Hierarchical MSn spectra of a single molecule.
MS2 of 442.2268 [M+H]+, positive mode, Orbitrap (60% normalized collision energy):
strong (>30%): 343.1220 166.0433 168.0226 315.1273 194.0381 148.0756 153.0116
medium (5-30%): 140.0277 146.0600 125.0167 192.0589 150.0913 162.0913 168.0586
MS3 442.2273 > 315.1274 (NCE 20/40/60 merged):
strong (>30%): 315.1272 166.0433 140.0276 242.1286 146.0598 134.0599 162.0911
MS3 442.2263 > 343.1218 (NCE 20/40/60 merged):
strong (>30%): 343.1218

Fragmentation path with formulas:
C23H32N5O2S+ -(C7H13NO)-> C16H19N4OS+
C23H32N5O2S+ -(C6H13N)-> C17H19N4O2S+
- Formula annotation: C23H31N5O2S
- SMILES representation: COc1ccccc1N1CCN(c2cc(SCC(=O)NC3CCCCC3)ncn2)CC1
- Proposed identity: N-CYCLOHEXYL-2-({6-[4-(2-METHOXYPHENYL)PIPERAZIN-1-YL]PYRIMIDIN-4-YL}SULFANYL)ACETAMIDE
